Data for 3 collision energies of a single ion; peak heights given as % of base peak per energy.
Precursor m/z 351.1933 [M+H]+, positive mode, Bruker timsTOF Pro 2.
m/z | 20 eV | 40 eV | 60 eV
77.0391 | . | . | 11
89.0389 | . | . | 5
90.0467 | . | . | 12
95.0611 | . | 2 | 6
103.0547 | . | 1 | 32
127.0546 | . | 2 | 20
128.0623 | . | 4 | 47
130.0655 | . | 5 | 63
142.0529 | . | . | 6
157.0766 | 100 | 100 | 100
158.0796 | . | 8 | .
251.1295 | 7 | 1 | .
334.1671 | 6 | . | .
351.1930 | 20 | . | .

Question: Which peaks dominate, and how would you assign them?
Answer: 157.0766 C10H9N2+, 130.0655 C9H8N+, 128.0623 C10H8+, 127.0546 C10H7+, 103.0547 C8H7+, 90.0467 C7H6+, 77.0391 C6H5+
Question: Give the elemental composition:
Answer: C19H22N6O
Question: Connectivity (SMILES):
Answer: C1(NCc2ccc(-n3cccn3)cc2)CCC(=O)NC1c1ccnn1C
Question: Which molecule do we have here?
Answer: (5R,6R)-6-(1-methyl-1H-pyrazol-5-yl)-5-({[4-(1H-pyrazol-1-yl)phenyl]methyl}amino)piperidin-2-one
